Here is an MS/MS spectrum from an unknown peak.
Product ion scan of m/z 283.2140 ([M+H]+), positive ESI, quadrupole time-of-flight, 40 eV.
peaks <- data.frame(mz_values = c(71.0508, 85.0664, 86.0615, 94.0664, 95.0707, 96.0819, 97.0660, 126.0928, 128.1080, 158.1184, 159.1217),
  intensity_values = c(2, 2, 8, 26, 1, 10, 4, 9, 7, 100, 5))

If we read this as [M+H]+, the neutral should be 283.2140 - 1.0073 = 282.2067 Da.
Filtering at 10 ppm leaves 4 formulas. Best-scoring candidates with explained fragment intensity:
C11H27FN4O3 0.0 ppm, 15%
C14H26N4O2 +4.1 ppm, 97%
C9H27ClN8 +7.1 ppm, 0%
C9H24F2N8 -8.8 ppm, 3%
Chosen: C14H26N4O2. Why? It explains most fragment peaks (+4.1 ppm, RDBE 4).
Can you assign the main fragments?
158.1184 C8H16NO2+, loss of C6H11N3
126.0928 C7H12NO+, loss of C7H15N3O
96.0819 C6H10N+, loss of C8H17N3O2
94.0664 C6H8N+, loss of C8H19N3O2
86.0615 C4H8NO+, loss of C10H19N3O
Annotation: c1(CN2CC(OC)CC2COC)nnc(C)n1CCC, C14H26N4O2
